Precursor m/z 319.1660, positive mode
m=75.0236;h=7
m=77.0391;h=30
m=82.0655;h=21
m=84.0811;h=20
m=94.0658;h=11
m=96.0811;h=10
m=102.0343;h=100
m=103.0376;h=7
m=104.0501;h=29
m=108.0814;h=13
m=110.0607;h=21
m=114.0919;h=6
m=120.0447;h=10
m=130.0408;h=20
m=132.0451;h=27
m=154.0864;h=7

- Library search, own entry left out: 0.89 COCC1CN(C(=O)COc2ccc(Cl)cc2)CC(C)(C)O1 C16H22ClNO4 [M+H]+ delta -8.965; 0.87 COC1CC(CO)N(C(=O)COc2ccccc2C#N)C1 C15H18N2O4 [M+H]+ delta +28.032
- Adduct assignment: [M+H]+
- Provide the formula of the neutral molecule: C17H22N2O4
- Peaks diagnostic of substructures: 77.0391 = phenyl
- Degree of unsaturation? 8
- 2D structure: COCC1CN(C(=O)COc2ccccc2C#N)CC(C)(C)O1
- Which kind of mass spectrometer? Bruker timsTOF Pro 2
- Collision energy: 60 eV
- Collision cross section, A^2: 174.1
